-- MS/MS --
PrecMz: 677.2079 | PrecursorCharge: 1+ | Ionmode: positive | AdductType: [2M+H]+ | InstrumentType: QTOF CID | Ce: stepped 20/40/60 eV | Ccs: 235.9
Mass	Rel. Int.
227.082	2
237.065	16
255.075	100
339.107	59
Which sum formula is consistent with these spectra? C15H13F3N4O2. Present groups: alcohol, aniline nitrogen, nitrile, benzene ring, pyrrolidine, trifluoromethyl. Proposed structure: Cc1nnc(C2CC(O)CN2c2ccc(C(F)(F)F)cc2C#N)o1.
